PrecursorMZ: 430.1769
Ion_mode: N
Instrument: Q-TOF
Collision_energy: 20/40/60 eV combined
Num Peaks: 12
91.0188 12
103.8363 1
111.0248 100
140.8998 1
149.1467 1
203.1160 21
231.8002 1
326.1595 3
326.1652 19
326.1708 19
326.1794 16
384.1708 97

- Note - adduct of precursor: [M+HCOO]-
- Neutral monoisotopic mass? 385.1802
- Formula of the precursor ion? C22H25FN3O5-
- What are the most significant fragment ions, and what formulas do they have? 384.1708 C21H23FN3O3-; 111.0248 C6H4FO-; 91.0188 C6H3O-
- What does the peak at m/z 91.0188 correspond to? C6H3O-
- State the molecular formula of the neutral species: C21H24FN3O3
- Structure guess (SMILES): CN1CCN(C(=O)c2ccc(CNC(=O)COc3ccc(F)cc3)cc2)CC1
- Which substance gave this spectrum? 2-(4-fluorophenoxy)-N-{[4-(4-methylpiperazine-1-carbonyl)phenyl]methyl}acetamide
